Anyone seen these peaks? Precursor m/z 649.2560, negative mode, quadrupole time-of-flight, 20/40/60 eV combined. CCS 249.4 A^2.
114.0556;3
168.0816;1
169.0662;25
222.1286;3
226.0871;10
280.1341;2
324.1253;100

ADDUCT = [2M-H]-
FORMULA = C19H19NO4
FRAGMENTS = 324.1253 C19H18NO4-, 226.0871 C14H12NO2-, 169.0662 C12H9O-, 114.0556 C5H8NO2-
GROUPS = carboxylic acid; amide; benzene ring; pyrrolidine
SMILES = O=C(O)C1CCN(C(=O)COc2ccccc2-c2ccccc2)C1
